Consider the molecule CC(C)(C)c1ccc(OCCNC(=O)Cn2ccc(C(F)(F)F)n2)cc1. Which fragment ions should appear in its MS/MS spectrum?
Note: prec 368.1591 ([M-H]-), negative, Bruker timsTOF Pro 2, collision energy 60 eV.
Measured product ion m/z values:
133.066	16
134.073	13
135.018	4
149.098	100
CCS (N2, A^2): 197.8
